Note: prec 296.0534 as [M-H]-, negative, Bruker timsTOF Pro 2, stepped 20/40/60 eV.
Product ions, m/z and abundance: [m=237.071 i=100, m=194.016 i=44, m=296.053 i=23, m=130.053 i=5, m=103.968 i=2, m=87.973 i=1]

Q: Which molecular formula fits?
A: C12H15N3O2S2
Q: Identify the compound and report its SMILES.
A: c1cc(S(=O)(=O)Nc2nncs2)ccc1CC(C)C
